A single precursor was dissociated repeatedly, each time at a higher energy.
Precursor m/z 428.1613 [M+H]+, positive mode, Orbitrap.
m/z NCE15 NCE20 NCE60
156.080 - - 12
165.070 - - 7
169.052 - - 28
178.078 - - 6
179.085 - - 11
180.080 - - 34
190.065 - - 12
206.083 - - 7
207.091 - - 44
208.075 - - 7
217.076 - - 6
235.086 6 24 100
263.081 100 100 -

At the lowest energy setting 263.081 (C16H11N2O2+) is the base peak; at the highest, 235.086 (C15H11N2O+) is.
Fragments: 263.081 C16H11N2O2+; 235.086 C15H11N2O+; 207.091 C14H11N2+; 169.052 C11H7NO+; 156.080 C11H10N+
Formula: C25H21N3O4
Smiles: O=C(Cn1nc(-c2ccc3ccccc3c2)ccc1=O)NC(Cc1ccccc1)C(=O)O
